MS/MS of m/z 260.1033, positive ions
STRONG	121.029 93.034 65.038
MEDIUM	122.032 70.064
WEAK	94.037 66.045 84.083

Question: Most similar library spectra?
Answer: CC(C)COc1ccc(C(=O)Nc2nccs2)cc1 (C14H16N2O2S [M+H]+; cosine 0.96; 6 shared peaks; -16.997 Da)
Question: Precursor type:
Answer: [M+H]+
Question: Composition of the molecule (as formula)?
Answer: C13H13N3O3
Question: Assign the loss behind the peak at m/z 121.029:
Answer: C6H9N3O
Question: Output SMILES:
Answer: Oc1ccccc1C(=O)NC1(c2ncon2)CCC1
Question: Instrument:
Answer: Bruker timsTOF Pro 2
Question: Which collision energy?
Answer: 60 eV
Question: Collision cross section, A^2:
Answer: 153.2
